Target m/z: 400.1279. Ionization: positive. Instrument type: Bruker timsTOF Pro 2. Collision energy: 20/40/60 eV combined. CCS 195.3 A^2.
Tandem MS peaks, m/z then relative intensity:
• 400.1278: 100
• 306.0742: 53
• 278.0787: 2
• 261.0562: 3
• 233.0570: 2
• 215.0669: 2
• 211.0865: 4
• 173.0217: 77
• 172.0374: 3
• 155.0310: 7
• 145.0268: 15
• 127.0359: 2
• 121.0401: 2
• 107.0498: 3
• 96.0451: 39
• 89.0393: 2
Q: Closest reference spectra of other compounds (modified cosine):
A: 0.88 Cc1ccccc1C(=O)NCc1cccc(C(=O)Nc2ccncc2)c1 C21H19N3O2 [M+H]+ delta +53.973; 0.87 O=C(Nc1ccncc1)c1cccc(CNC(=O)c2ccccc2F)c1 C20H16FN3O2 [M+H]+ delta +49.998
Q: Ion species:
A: [M+H]+
Q: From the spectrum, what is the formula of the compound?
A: C21H16F3N3O2
Q: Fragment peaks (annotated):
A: 306.0742 C16H11F3NO2+; 211.0865 C13H11N2O+; 173.0217 C8H4F3O+; 172.0374 C8H5F3N+; 145.0268 C7H4F3+
Q: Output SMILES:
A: O=C(NCc1cccc(C(=O)Nc2ccncc2)c1)c1cccc(C(F)(F)F)c1
